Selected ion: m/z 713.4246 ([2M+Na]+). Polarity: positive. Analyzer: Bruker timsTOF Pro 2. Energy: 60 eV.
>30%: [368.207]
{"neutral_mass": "345.2165", "formula": "C18H27N5O2", "precursor_ion": "C36H54N10NaO4+"}
